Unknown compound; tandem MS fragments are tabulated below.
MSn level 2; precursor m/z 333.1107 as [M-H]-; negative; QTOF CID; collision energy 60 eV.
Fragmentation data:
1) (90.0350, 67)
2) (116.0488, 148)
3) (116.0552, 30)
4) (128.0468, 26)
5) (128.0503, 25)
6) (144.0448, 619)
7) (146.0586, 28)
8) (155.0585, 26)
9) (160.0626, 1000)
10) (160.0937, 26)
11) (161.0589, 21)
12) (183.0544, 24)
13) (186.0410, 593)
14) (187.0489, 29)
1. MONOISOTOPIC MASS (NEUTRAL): 334.1178
2. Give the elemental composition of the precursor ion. C17H13N6O2-
3. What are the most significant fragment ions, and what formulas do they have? 144.0448 C9H6NO-, 116.0488 C8H6N-, 90.0350 C6H4N-
4. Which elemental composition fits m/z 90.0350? C6H4N-
5. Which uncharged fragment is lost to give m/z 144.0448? C8H7N5O
6. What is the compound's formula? C17H14N6O2
7. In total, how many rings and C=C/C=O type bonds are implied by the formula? 14
8. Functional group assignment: amide, lactam, benzene ring, pyridine
9. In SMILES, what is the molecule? O=C1CC(C(=O)Nc2nnc(-c3ccccn3)[nH]2)c2ccccc2N1
